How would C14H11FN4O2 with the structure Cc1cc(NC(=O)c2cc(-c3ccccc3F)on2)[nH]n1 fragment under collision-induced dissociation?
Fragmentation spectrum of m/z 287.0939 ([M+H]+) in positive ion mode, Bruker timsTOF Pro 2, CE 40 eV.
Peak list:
96.0561 14
107.0293 9
123.0244 64
124.0508 100
134.0404 69
146.0405 9
190.0303 28
269.0836 35
Collision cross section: 167.8
